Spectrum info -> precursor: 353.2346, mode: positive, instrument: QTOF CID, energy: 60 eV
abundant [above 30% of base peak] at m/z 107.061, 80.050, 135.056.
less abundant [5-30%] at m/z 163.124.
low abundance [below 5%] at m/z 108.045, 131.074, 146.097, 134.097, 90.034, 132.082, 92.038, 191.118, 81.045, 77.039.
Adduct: [M+H]+
Formula: C21H28N4O
Fragments: 163.124 C10H15N2+; 135.056 C7H7N2O+; 107.061 C6H7N2+
Smiles: CC(C)Cn1ncc(C(=O)N2CCN(C)c3ccccc3C2)c1C1CC1
